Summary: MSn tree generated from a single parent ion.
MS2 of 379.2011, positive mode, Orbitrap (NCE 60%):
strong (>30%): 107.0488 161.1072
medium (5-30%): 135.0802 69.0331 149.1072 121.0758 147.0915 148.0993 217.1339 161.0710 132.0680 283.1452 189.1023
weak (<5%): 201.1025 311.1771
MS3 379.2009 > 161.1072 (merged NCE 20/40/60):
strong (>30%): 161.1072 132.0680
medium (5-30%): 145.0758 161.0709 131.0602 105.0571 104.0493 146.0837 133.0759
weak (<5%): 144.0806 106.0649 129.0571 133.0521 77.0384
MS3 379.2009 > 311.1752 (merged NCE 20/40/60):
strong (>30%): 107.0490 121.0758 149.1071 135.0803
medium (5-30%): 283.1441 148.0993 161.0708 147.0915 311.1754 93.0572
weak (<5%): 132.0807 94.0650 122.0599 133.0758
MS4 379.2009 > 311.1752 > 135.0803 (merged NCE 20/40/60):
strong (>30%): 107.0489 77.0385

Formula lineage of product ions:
C23H27N2O3+ -(C13H14O3)-> C10H13N2+
C23H27N2O3+ -(C4H4O)-> C19H23N2O2+ -(C10H12N2O)-> C9H11O+
Adduct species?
[M+H]+
Empirical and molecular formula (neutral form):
C23H26N2O3
Canonical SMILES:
CCOc1ccc(CC(=O)Nc2ccc3c(c2)CCCN3C(=O)C2CC2)cc1
